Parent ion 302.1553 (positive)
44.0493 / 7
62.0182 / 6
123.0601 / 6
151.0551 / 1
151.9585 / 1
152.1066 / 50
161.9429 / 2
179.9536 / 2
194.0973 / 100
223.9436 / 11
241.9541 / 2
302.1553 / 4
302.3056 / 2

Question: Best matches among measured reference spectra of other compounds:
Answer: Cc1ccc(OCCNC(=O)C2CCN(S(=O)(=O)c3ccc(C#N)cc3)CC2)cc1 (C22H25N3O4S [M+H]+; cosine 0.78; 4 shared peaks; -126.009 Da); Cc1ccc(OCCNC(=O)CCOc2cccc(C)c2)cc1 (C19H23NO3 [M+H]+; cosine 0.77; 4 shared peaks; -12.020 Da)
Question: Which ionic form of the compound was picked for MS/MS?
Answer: [M+H]+
Question: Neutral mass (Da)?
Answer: 301.1478
Question: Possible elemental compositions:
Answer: C10H22ClF2N5O (-0.2 ppm), C18H20FNO2 (+0.7 ppm), C9H23N3O8 (-1.6 ppm), C8H18F3N7O2 (+2.0 ppm); 12 CHNOPSFCl formulas within 5 ppm
Question: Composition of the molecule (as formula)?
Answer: C18H20FNO2
Question: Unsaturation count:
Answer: 9
Question: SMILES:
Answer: Cc1ccc(OCCNC(=O)CCc2ccccc2F)cc1
Question: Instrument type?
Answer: Orbitrap ID-X
Question: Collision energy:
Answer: NCE 20%
